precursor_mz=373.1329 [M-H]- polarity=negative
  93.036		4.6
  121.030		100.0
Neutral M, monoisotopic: 374.1397. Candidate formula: C20H23ClN2O3. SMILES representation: CC(C)(CNC(=O)N1CCOc2cc(O)ccc2C1)c1cccc(Cl)c1. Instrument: Bruker timsTOF Pro 2. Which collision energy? 60 eV. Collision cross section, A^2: 194.2.
